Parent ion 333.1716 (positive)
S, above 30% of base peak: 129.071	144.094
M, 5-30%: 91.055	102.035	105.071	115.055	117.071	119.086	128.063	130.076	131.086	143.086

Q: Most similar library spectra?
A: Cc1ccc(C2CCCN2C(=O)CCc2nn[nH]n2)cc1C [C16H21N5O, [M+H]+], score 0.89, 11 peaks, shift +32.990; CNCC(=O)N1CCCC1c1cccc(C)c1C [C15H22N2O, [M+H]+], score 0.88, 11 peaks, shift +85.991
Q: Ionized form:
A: [M+H]+
Q: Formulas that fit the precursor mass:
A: C14H25ClF4N2 (+0.3 ppm), C20H20N4O (+1.8 ppm), C19H24O5 (+5.9 ppm), C13H17FN10 (+6.5 ppm); 42 CHNOPSFCl formulas within 10 ppm
Q: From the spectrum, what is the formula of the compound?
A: C20H20N4O
Q: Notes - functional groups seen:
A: amide, benzene ring, pyrrolidine
Q: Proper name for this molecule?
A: 3-[2-(2,3-dimethylphenyl)pyrrolidine-1-carbonyl]-1,2,4-benzotriazine
Q: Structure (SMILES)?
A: Cc1cccc(C2CCCN2C(=O)c2nnc3ccccc3n2)c1C
Q: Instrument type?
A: Bruker timsTOF Pro 2
Q: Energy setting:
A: 60 eV
Q: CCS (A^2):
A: 255.8
